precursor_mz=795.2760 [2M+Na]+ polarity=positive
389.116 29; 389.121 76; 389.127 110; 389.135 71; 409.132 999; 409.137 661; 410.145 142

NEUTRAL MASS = 386.1442
FORMULA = C21H20F2N2O3
INSTRUMENT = Bruker timsTOF Pro 2
COLLISION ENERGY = 40 eV
CCS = 262.5
